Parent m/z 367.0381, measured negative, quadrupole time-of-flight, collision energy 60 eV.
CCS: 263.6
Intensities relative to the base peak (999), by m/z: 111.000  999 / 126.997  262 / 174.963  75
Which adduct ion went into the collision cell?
[M-H]-
Calc. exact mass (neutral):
368.0458
What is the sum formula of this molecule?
C13H13ClN6O3S
Which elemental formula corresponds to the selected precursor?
C13H12ClN6O3S-
Which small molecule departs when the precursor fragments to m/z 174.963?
C7H8N6O
Present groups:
sulfonamide; benzene ring; aryl chloride
Identify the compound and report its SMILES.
Cc1nc(Cn2nnc(NS(=O)(=O)c3ccc(Cl)cc3)c2C)no1
